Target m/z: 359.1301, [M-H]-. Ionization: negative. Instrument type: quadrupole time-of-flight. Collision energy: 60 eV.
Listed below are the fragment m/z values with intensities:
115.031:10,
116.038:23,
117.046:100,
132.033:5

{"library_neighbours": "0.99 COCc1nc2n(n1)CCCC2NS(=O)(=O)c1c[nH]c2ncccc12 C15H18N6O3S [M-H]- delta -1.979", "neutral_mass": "360.1368", "formula": "C16H20N6O2S", "fragments": "117.046 C7H5N2-, 116.038 C7H4N2-, 115.031 C7H3N2-", "smiles": "CC(C)c1nc2n(n1)CCCC2NS(=O)(=O)c1c[nH]c2ncccc12"}
